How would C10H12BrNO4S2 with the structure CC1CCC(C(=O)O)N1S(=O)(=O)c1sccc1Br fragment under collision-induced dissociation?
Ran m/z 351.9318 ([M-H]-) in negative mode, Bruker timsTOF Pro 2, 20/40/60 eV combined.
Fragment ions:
| m/z | rel. int. | ion |
|---|---|---|
| 78.919 | 592 | Br- |
| 160.907 | 999 | C4H2BrS- |
| 224.869 | 232 | C4H2BrO2S2- |
| 351.933 | 29 | C10H11BrNO4S2- |
Ion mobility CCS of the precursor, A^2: 225.7
